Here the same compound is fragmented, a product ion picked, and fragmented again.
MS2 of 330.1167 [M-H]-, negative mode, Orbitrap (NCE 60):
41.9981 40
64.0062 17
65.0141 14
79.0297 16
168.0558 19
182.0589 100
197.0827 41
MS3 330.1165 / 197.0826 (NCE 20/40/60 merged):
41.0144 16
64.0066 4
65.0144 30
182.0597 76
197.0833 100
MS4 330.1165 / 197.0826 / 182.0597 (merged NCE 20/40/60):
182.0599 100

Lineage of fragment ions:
C16H14F2N5O-, minus C5H5F2NO gives C11H9N4-, minus CH3 gives C10H6N4-
1. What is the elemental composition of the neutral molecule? C16H15F2N5O
2. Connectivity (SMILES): Cn1nc(-c2ccccc2)c2c(NC(=O)C3CC3C(F)F)[nH]nc21
